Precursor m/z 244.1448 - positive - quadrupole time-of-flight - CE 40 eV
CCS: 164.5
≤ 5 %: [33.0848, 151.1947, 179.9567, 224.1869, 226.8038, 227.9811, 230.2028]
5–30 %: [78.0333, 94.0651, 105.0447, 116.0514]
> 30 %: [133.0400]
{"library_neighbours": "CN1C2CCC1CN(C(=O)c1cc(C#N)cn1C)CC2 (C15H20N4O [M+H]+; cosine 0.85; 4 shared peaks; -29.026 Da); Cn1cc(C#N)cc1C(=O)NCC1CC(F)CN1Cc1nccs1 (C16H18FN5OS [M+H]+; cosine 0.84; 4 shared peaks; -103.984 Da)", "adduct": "[M+H-H2O]+", "neutral_mass": "261.1477", "candidate_formulas": "C7H19N9S (-1.2 ppm), C14H19N3O2 (+1.4 ppm), C11H20FN3O3 (-3.0 ppm), C12H24NO3P (-4.9 ppm); 8 CHNOPSFCl formulas within 10 ppm", "formula": "C14H19N3O2", "fragments": "133.0400 C7H5N2O+, 105.0447 C6H5N2+, 78.0333 C5H4N+", "smiles": "Cn1cc(C#N)cc1C(=O)N1CCCC1C(C)(C)O"}
